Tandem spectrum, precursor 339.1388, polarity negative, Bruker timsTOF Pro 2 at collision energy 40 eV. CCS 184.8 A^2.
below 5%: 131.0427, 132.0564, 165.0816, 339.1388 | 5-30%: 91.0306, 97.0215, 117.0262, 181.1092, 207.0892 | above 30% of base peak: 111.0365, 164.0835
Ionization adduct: [M-H]-
Possible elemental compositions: C14H18F2N6O2 (+0.4 ppm), C18H26Cl2N2 (-3.6 ppm), C20H16N6 (+7.1 ppm), C14H23F3N2O2S (+8.4 ppm); 57 CHNOPSFCl formulas within 10 ppm
Composition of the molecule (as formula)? C14H18F2N6O2
What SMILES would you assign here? COCc1nc2n(n1)CC(NC(=O)Cn1ccc(C(F)F)n1)CC2
